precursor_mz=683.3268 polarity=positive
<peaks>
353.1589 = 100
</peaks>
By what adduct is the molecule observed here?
[2M+Na]+
Give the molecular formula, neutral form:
C17H22N4O3
Instrument:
Bruker timsTOF Pro 2
Energy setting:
60 eV
Collision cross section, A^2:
257.1
